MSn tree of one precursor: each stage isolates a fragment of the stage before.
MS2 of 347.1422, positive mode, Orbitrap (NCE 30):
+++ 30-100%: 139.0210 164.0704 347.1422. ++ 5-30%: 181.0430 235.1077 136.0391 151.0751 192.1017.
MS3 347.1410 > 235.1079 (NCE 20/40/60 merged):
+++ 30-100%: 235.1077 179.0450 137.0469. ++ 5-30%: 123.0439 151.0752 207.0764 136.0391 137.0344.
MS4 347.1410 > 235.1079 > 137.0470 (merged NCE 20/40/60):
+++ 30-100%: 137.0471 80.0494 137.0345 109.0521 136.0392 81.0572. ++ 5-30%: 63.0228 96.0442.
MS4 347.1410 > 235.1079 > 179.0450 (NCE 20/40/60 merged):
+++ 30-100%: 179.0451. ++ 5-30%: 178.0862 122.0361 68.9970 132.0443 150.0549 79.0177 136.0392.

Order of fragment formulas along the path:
C18H23N2O3S+ -(C6H8S)-> C12H15N2O3+ -(C4H8)-> C8H7N2O3+
ADDUCT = [M+H]+
FORMULA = C18H22N2O3S
SMILES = CCOc1ccc(C=NNC(=O)c2csc(C)c2C)c(OCC)c1
